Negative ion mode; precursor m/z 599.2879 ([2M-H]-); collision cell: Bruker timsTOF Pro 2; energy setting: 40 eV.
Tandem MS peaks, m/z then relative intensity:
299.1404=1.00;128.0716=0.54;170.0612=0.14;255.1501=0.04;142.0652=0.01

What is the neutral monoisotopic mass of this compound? 300.1474
Assign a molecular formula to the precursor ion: C34H39N4O6-
Annotate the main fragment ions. 299.1404 C17H19N2O3-, 255.1501 C16H19N2O-, 170.0612 C11H8NO-, 128.0716 C6H10NO2-
Calculated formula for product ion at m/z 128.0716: C6H10NO2-
Give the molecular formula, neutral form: C17H20N2O3
Degrees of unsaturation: 9
Functional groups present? carboxylic acid, amide, benzene ring, indole, piperidine
Structure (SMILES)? Cc1cccc2c(CC(=O)N3CCCC(C(=O)O)C3)c[nH]c12
